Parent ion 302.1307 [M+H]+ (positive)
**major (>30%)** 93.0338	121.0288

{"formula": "C16H16FN3O2", "fragments": "121.0288 C7H5O2+, 93.0338 C6H5O+", "rdbe": "10", "groups": "amide, phenol, benzene ring, pyridine, piperazine, aryl fluoride", "smiles": "O=C(c1cccc(O)c1)N1CCN(c2cccc(F)n2)CC1", "instrument": "Bruker timsTOF Pro 2", "collision_energy": "40 eV", "ccs": "171.7"}
